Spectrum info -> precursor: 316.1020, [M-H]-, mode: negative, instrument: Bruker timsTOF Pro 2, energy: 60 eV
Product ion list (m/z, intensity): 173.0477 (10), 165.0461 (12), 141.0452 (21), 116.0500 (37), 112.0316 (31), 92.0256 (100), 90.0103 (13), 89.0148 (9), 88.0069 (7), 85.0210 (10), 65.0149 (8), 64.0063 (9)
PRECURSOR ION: C15H12F2N5O-
FORMULA: C15H13F2N5O
RDBE: 11
GROUPS: amide; benzene ring; pyrazole
SMILES: Cc1nn(-c2ccccc2)cc1C(=O)Nc1cnn(C(F)F)c1
